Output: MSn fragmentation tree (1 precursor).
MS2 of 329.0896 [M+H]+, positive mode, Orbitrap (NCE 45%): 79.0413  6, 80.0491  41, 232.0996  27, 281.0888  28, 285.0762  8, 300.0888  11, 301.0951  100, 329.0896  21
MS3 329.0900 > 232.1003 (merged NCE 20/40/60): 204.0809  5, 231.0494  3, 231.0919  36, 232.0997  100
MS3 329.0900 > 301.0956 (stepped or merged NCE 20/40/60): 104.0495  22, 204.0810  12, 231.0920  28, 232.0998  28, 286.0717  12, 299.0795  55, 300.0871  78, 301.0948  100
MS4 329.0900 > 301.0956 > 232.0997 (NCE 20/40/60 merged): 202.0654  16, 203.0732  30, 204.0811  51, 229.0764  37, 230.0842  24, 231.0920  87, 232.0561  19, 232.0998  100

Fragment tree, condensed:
C18H12F3N2O+ -(C2F3O)-> C16H12N2+
C18H12F3N2O+ -(CO)-> C17H12F3N2+ -(CF3)-> C16H12N2+
1. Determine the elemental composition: C18H11F3N2O
2. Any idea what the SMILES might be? n1ccc(C(=O)C=Cc2ccc3ccc(C(F)(F)F)cc3n2)cc1
